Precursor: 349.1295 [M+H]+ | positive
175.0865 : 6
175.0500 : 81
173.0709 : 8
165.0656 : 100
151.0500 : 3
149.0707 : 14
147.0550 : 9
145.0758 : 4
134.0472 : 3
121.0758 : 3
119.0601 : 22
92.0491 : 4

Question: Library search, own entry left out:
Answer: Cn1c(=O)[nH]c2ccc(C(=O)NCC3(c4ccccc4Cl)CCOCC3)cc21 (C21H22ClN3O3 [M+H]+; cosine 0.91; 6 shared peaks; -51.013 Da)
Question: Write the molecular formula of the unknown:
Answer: C19H16N4O3
Question: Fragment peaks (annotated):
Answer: 175.0865 C10H11N2O+, 175.0500 C9H7N2O2+, 173.0709 C10H9N2O+, 149.0707 C8H9N2O+, 147.0550 C8H7N2O+, 145.0758 C9H9N2+, 119.0601 C7H7N2+
Question: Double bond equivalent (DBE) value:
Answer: 14
Question: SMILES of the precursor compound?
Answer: Cn1c(=O)[nH]c2ccc(C(=O)Nc3ccc(C)c(-c4ncco4)c3)cc21
Question: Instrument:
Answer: Orbitrap ID-X
Question: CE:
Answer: NCE 60
